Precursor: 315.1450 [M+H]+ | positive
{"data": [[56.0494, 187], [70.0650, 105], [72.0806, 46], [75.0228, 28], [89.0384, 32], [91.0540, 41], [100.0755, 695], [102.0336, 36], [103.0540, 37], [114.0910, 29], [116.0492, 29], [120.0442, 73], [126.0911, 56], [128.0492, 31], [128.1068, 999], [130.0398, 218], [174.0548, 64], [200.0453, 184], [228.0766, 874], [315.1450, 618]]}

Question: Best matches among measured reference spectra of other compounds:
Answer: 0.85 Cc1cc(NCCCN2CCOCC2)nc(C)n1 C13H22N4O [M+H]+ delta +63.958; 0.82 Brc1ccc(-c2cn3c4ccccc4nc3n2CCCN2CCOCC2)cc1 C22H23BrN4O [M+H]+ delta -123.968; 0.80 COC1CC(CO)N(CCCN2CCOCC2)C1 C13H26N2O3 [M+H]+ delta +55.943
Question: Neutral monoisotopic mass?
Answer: 314.1379
Question: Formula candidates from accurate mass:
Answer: C16H18N4O3 (-0.5 ppm), C12H22F3N2O2P (+2.0 ppm), C11H19ClN8O (+2.2 ppm), C11H18F4N4O2 (+3.6 ppm), C11H27ClN4S2 (+3.7 ppm); 21 CHNOPSFCl formulas within 5 ppm
Question: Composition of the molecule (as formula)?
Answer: C16H18N4O3
Question: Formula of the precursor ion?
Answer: C16H19N4O3+
Question: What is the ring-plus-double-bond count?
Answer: 10
Question: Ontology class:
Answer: Phenylpropanoids and polyketides / Coumarins and derivatives
Question: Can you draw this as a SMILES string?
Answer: O=c1oc2ccccc2c2c1nnn2CCCN1CCOCC1
Question: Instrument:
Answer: Orbitrap ID-X, MSn scans merged into one pseudo-MS2
Question: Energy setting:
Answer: stepped or merged NCE 20/30/40/60
